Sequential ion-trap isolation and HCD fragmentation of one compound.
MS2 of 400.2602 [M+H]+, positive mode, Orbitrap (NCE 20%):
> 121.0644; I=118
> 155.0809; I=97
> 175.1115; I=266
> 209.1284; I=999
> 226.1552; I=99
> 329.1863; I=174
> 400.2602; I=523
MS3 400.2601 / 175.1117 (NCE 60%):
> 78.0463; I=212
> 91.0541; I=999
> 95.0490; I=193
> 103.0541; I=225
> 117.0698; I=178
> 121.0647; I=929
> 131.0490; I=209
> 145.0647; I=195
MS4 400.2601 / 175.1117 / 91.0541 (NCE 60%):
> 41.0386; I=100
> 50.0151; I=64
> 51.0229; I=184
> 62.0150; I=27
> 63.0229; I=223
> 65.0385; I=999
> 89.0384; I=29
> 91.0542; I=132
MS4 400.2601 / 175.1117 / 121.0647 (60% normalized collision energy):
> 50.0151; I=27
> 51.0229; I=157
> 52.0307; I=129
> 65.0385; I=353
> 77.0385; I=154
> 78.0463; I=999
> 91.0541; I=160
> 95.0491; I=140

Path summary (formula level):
C23H34N3O3+, minus C11H19N3O2 gives C12H15O+, minus C5H8O gives C7H7+
C23H34N3O3+, minus C11H19N3O2 gives C12H15O+, minus C4H6 gives C8H9O+
{"formula": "C23H33N3O3", "smiles": "COc1cccc(CC(NC(=O)C2CCCN(C(=O)N3CCCC3)C2)C2CC2)c1"}
